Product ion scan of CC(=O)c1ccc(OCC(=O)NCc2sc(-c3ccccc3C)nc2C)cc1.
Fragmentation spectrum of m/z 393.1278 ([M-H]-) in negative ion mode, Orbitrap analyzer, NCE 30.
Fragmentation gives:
59.013 4 C2H3O2-
70.995 7
134.060 22 C8H8NO-
135.044 100 C8H7O2-
174.055 4 C10H8NO2-
188.053 27 C11H10NS-
258.058 9 C14H12NO2S-
335.121 7 C20H19N2OS-
